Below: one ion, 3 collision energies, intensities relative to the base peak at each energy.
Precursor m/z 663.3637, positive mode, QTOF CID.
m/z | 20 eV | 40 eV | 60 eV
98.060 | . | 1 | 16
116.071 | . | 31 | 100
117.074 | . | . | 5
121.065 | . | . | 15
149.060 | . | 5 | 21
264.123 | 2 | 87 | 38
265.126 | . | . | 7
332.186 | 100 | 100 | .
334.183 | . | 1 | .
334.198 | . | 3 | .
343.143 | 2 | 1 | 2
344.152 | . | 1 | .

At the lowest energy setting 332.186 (C19H26NO4+) is the base peak; at the highest, 116.071 (C5H10NO2+) is.
ADDUCT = [2M+H]+
FORMULA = C19H25NO4
SMILES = O=C(O)C1CCN(C(=O)CCc2cccc(OC3CCCC3)c2)C1
